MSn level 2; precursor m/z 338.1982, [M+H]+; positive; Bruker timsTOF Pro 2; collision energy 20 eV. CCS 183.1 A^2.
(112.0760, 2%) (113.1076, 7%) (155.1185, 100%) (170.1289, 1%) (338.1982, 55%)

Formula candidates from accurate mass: C19H23N5O (+2.0 ppm), C17H28N3O2P (-2.9 ppm), C18H28ClN3O (-3.5 ppm), C16H29F2NO2S (+6.6 ppm), C19H28FNOS (+10.0 ppm); 23 CHNOPSFCl formulas within 10 ppm
Suggest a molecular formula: C19H23N5O
Annotation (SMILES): CC(=O)N1CCN(CCNc2c(C#N)cnc3c(C)cccc23)CC1
